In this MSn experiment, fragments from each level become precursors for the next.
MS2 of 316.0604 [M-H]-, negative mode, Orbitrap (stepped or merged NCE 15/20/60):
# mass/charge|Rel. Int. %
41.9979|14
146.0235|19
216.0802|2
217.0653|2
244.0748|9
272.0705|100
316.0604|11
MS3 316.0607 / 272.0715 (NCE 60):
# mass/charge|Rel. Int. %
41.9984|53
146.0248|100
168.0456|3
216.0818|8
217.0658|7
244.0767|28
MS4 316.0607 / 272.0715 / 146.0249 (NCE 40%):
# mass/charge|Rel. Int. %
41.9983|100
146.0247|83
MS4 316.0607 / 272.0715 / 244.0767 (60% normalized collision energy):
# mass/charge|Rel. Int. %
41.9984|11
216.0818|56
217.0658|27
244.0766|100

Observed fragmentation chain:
C19H10NO4-, minus CO2 gives C18H10NO2-, minus C10H6 gives C8H4NO2-
C19H10NO4-, minus CO2 gives C18H10NO2-, minus CO gives C17H10NO-
What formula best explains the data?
C19H11NO4
Structure, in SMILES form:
O=C(O)c1cc2ccccc2cc1N1C(=O)c2ccccc2C1=O
